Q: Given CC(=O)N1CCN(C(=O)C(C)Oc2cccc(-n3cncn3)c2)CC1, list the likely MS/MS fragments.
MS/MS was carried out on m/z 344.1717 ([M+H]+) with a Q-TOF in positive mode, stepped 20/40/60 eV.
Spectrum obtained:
S (over 30%): 344.172 [C17H22N5O3+], 188.083 [C10H10N3O+]
M (5 to 30%): 302.161 [C15H20N5O2+], 173.059 [C11H9O2+], 162.067 [C8H8N3O+], 155.118 [C8H15N2O+], 144.055 [C8H6N3+], 141.103 [C7H13N2O+], 129.103 [C6H13N2O+], 113.108 [C6H13N2+], 112.076 [C6H10NO+], 91.055 [C7H7+], 87.092 [C4H11N2+], 85.076 [C4H9N2+], 68.050 [C4H6N+]
W (up to 5%): 160.087 [C9H10N3+], 133.072, 119.050 [C8H7O+], 90.034 [C6H4N+], 86.060 [C4H8NO+]
Ion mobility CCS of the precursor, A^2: 172.0
